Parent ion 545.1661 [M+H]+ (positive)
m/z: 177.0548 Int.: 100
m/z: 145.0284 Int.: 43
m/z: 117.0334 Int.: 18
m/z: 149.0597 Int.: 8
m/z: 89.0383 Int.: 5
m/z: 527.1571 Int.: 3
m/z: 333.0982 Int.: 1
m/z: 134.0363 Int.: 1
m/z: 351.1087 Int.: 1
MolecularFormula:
C27H28O12
Which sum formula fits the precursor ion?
C27H29O12+
What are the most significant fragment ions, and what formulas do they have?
527.1571 C27H27O11+; 177.0548 C10H9O3+; 149.0597 C9H9O2+; 145.0284 C9H5O2+; 117.0334 C8H5O+; 89.0383 C7H5+
What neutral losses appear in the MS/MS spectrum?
H2O (water) to 527.1571
Which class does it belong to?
Alcohols and polyols
Groups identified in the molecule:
carboxylic acid; ester; phenol; alcohol; methoxy; benzene ring
Canonical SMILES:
COc1cc(C=CC(=O)OC2CC(O)(C(=O)O)CC(O)C2OC(=O)C=Cc2ccc(O)c(OC)c2)ccc1O
Annotated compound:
4,5-Diferuloylquinic acid
Family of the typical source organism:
Asteraceae
Which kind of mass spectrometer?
Orbitrap ID-X
CE:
stepped or merged NCE 15/20/60
